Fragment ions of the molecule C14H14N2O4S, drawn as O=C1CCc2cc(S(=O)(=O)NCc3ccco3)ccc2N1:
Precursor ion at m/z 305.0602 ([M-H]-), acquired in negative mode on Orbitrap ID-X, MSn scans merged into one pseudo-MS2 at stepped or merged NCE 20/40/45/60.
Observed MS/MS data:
305.0600 ... 100 C14H13N2O4S- | 146.0610 ... 89 C9H8NO- | 144.0454 ... 65 C9H6NO- | 210.0227 ... 38 C9H8NO3S- | 160.0640 ... 30 | 64.9697 ... 19 HO2S- | 161.0480 ... 19 | 161.0720 ... 12 | 116.0506 ... 11 C8H6N- | 41.0031 ... 9 C2HO- | 225.0335 ... 7 C9H9N2O3S- | 41.9984 ... 7 CNO- | 63.9621 ... 6 O2S- | 79.9812 ... 5 H2NO2S- | 145.0530 ... 5 C9H7NO- | 67.0183 ... 5 C4H3O-
